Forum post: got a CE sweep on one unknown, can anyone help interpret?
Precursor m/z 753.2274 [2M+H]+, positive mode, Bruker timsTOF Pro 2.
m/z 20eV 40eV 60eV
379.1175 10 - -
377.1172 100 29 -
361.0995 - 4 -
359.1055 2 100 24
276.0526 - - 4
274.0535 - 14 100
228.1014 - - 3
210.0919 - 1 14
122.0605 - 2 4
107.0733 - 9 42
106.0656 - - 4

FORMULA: C18H20N2O5S
SMILES: Cc1cccc(NS(=O)(=O)c2cccc(C(=O)NCC(C)C(=O)O)c2)c1
